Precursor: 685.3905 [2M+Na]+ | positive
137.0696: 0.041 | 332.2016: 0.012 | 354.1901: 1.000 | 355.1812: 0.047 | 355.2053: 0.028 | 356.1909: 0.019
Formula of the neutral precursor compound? C17H25N5O2
Key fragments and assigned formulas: 354.1901 C17H25N5NaO2+
Which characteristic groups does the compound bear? amide, pyrazole
What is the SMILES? CCc1nnc(CC2CCC(NC(=O)c3c(C)nn(C)c3C)C2)o1
Name: N-[(1S,3R)-3-[(5-ethyl-1,3,4-oxadiazol-2-yl)methyl]cyclopentyl]-1,3,5-trimethyl-1H-pyrazole-4-carboxamide
Instrument: Bruker timsTOF Pro 2
CE: 40 eV
Collision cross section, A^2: 253.6
